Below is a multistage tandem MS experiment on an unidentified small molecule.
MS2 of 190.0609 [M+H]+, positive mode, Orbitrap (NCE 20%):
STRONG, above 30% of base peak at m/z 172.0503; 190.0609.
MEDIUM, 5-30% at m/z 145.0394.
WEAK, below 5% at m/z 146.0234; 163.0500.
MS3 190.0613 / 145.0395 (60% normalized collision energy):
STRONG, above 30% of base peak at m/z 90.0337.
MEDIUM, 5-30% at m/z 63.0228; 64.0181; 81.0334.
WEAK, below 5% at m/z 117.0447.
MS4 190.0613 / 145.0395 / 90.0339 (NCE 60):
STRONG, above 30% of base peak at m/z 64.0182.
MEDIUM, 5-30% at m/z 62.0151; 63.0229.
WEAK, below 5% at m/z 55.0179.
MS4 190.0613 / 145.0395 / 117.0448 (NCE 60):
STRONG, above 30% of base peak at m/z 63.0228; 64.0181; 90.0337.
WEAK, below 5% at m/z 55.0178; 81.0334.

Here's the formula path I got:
C9H8N3O2+, minus CH3NO gives C8H5N2O+, minus C2HNO gives C6H4N+
C9H8N3O2+, minus CH3NO gives C8H5N2O+, minus CO gives C7H5N2+
What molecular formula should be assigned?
C9H7N3O2
Report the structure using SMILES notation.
O=C(O)c1ccccc1-n1cncn1
Best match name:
2-(1H-1,2,4-triazol-1-yl)benzoic acid
